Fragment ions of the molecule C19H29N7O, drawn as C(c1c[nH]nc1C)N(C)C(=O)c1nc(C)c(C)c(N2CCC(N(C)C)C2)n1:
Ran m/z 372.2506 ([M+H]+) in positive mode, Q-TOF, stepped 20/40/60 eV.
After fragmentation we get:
Big peaks (over 30%): [233.140 278.198 372.252]
Mid-size peaks (5 to 30%): [95.061 174.103 193.109 205.109 207.124 250.167]
